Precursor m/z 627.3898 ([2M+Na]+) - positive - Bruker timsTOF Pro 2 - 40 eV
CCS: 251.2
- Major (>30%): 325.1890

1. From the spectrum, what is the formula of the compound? C18H26N2O2
2. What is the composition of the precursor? C36H52N4NaO4+
3. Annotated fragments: 325.1890 C18H26N2NaO2+
